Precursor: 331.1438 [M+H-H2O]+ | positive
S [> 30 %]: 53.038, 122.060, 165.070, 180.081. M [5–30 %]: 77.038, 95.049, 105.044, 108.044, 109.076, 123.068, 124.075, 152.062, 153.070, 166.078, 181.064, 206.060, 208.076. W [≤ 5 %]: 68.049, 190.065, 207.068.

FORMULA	C21H20N2O3
FRAGMENTS	180.081 C13H10N+, 122.060 C7H8NO+, 53.038 C4H5+
SMILES	CC(=NNC(=O)C(O)(c1ccccc1)c1ccccc1)c1ccc(C)o1
INSTRUMENT	Orbitrap ID-X
COLLISION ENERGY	NCE 60%
